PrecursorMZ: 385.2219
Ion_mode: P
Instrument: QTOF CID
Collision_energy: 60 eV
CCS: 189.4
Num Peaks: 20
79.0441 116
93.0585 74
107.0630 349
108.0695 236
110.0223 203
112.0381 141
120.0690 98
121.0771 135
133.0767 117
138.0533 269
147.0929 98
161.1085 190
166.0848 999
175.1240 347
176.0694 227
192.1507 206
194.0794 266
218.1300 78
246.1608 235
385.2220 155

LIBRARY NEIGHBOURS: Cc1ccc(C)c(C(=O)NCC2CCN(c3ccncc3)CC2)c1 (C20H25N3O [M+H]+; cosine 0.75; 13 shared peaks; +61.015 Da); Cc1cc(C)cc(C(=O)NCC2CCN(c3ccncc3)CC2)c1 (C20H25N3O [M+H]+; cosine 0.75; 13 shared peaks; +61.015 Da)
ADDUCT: [M+H]+
CANDIDATE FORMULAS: C17H32F3N2O2P (-1.9 ppm), C19H27F3N4O (+2.4 ppm), C15H34FN4O2PS (+5.8 ppm); 58 CHNOPSFCl formulas within 10 ppm
FORMULA: C19H27F3N4O
FRAGMENTS: 246.1608 C14H20N3O+, 218.1300 C12H16N3O+, 194.0794 C8H11F3NO+, 176.0694 C8H9F3N+, 166.0848 C7H11F3N+, 138.0533 C5H7F3N+, 112.0381 C3H5F3N+, 110.0223 C3H3F3N+
SMILES: O=C(NCC1CCN(c2ccncc2)CC1)C1CCN(CC(F)(F)F)CC1
